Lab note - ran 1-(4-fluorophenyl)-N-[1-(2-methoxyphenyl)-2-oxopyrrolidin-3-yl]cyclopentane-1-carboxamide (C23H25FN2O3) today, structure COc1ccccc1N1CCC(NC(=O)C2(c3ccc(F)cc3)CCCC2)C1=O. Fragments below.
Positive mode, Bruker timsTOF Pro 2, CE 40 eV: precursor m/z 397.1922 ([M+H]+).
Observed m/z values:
207.113 / 9
190.087 / 5
163.092 / 100
162.092 / 3
136.076 / 71
121.053 / 3
109.045 / 80
67.054 / 3
Collision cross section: 197.4
